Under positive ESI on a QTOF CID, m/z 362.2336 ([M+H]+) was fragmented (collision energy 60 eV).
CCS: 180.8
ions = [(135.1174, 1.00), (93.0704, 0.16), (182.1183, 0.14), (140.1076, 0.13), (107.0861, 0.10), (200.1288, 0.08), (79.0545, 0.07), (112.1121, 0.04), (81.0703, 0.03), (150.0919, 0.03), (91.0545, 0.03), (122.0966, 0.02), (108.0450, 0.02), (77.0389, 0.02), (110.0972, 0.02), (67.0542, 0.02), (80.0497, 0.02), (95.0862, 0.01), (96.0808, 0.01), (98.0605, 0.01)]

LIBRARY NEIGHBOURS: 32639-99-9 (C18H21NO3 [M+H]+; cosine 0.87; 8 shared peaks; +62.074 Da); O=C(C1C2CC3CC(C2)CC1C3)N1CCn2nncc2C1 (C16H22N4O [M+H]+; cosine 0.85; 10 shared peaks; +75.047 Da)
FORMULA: C21H31NO4
SMILES: CC1CCC2OC(C(=O)OC)CC2N1C(=O)C1C2CC3CC(C2)CC1C3
